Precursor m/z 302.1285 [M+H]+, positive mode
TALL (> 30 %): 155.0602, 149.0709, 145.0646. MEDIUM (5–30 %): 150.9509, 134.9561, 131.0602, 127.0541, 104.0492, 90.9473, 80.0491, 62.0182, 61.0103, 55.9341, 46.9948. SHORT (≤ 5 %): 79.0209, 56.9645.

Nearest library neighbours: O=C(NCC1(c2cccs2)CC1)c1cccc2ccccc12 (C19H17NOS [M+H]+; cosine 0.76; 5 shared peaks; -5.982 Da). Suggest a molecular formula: C19H15N3O. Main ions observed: 149.0709 C8H9N2O+, 131.0602 C8H7N2+, 127.0541 C10H7+, 104.0492 C7H6N+. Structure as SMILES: Cc1cc(C)n(N=Cc2ccc3ccccc3c2)c(=O)c1C#N. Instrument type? Orbitrap ID-X. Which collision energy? NCE 60.
